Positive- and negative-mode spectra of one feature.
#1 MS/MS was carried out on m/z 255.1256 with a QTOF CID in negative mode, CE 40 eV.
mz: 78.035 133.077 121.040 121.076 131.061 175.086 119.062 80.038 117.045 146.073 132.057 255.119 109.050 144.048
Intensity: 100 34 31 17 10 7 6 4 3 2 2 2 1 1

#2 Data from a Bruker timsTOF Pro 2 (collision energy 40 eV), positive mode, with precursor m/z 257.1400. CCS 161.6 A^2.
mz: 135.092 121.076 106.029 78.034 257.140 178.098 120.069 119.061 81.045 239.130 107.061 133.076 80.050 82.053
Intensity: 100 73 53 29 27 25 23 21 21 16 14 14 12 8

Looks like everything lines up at 256.1329 from 255.1256 as [M-H]-, 256.1327 from 257.1400 as [M+H]+ neutral.
FORMULA: C14H16N4O
FRAGMENTS: from the [M-H]- precursor, 133.077 C8H9N2-, 131.061 C8H7N2-, 121.076 C7H9N2-, 121.040 C6H5N2O-, 78.035 C5H4N-
SMILES: c1cnccc1C(=O)NCC1CCn2ccnc2C1
NAME: N-({5H,6H,7H,8H-imidazo[1,2-a]pyridin-7-yl}methyl)pyridine-4-carboxamide
